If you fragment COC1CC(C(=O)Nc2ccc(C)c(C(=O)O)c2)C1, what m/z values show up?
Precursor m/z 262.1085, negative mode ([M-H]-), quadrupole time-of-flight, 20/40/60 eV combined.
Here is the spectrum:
mass: [218.1188, 262.1086, 128.0704, 106.0669, 186.0928, 96.0448]
i: [100.0, 11.0, 7.3, 7.2, 4.5, 3.1]
ann: ["C13H16NO2-", "C14H16NO4-", "C6H10NO2-", "C7H8N-", "C12H12NO-", "C5H6NO-"]
CCS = 174.4
